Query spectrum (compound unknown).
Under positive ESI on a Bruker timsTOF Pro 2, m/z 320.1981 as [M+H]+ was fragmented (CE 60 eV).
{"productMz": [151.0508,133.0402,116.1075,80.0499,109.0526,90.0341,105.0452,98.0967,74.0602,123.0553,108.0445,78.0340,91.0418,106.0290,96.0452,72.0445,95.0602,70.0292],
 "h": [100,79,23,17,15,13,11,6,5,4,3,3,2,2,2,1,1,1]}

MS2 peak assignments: 151.0508 C7H7N2O2+; 133.0402 C7H5N2O+; 116.1075 C6H14NO+. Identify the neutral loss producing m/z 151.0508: C10H19NO. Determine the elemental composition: C17H25N3O3. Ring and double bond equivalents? 7. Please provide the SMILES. CCC1CN(C(=O)NCc2ccnc(OCC3CC3)c2)CCO1.
